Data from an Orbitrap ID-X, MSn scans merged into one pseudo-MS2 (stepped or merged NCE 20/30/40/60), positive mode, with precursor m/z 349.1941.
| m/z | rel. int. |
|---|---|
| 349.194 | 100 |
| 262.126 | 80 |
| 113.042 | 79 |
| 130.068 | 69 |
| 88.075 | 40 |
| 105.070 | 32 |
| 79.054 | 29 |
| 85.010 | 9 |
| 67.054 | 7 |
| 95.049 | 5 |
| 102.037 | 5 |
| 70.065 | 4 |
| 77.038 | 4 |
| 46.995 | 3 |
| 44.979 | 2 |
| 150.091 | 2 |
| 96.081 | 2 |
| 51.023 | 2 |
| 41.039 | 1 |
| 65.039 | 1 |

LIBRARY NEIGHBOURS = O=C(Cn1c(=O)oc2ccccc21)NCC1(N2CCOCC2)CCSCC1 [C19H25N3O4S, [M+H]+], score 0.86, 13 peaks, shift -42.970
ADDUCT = [M+H]+
FORMULA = C19H28N2O2S
PRECURSOR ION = C19H29N2O2S+
FRAGMENTS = 262.126 C15H20NOS+; 130.068 C6H12NS+; 113.042 C6H9S+; 105.070 C8H9+; 88.075 C4H10NO+
DIAGNOSTIC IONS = 77.038 = phenyl
SMILES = C1CSCCC1(CNC(=O)Cc1cccc(C)c1)N1CCOCC1
